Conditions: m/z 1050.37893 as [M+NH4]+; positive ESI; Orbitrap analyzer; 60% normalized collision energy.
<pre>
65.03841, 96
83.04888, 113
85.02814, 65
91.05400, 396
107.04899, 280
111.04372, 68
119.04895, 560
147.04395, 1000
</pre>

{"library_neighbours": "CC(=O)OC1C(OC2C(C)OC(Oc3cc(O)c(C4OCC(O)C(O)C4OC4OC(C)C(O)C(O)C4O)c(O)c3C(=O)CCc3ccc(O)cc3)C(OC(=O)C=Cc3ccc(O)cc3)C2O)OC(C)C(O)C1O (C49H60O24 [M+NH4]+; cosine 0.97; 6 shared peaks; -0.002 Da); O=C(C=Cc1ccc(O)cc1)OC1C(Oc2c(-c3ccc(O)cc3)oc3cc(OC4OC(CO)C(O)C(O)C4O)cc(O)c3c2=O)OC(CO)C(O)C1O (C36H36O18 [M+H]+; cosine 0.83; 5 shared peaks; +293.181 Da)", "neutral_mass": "1032.3475", "formula": "C49H60O24", "diagnostic_ions": "147.04395 = coumaroyl acylium, 107.04899 = hydroxybenzyl, 91.05400 = benzyl/tropylium", "smiles": "CC(=O)OC1C(C)OC(OC2C(C)OC(OC3C(C)OC(c4c(O)cc(OC5OC(CO)C(O)C5O)c(C(=O)CCc5ccc(O)cc5)c4O)C(O)C3O)C(O)C2OC(=O)C=Cc2ccc(O)cc2)C(O)C1O"}
